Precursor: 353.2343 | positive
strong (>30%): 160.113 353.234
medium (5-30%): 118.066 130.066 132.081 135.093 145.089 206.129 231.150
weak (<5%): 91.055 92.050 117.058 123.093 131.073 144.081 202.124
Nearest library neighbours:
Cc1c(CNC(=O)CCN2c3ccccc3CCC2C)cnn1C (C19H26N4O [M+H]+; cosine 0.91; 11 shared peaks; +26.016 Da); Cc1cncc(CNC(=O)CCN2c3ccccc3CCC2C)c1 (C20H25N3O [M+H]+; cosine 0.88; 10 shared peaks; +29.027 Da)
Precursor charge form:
[M+H]+
Which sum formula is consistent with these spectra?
C21H28N4O
MS2 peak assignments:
206.129 C11H16N3O+, 160.113 C11H14N+, 135.093 C8H11N2+, 130.066 C9H8N+, 118.066 C8H8N+
rdbe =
10
Anyone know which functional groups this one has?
amide; aniline nitrogen; benzene ring; pyridine
SMILES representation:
CC1CCc2ccccc2N1CCC(=O)NCc1cccnc1N(C)C
Name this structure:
N-{[2-(dimethylamino)pyridin-3-yl]methyl}-3-(2-methyl-1,2,3,4-tetrahydroquinolin-1-yl)propanamide
Instrument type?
Bruker timsTOF Pro 2
CE:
stepped 20/40/60 eV
Collision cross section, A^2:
181.8
